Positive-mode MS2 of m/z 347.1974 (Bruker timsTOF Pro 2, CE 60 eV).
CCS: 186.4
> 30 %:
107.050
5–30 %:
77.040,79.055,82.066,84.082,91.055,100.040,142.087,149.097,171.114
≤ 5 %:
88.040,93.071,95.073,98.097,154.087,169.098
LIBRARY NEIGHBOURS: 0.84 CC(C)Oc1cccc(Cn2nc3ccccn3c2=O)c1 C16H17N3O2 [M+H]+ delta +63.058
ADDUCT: [M+H]+
FORMULA: C19H26N2O4
FRAGMENTS: 171.114 C8H15N2O2+, 149.097 C10H13O+, 107.050 C7H7O+, 79.055 C6H7+, 77.040 C6H5+
DIAGNOSTIC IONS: 91.055 = benzyl/tropylium, 77.040 = phenyl
SMILES: CCCOc1cccc(CC(=O)N2CCC(CN3CCOC3=O)C2)c1
